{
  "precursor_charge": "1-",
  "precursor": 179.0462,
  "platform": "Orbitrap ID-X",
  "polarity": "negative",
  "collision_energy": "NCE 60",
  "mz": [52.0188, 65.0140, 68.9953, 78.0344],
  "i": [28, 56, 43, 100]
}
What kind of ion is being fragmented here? [M-H]-. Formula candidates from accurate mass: C8H8N2O3 (-0.1 ppm), C6H10F2N2S (+1.1 ppm). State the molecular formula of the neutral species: C8H8N2O3. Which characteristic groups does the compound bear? carboxylic acid, amide, pyridine. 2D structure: CNC(=O)c1cccc(C(=O)O)n1.
